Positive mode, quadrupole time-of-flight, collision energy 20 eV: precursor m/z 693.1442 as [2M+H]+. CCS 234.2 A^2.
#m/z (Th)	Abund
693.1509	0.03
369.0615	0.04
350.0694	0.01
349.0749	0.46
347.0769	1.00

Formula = C15H14ClF3N2O2
Fragments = 347.0769 C15H15ClF3N2O2+
